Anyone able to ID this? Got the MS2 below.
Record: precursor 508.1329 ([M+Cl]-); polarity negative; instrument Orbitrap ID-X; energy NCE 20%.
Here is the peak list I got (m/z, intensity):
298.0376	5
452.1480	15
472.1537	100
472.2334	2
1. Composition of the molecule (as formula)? C23H25ClFN5O3
2. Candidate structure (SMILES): N1(CC(=O)NC)CCC(Oc2cc3c(Nc4cccc(Cl)c4F)ncnc3cc2OC)CC1
3. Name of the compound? Sapitinib
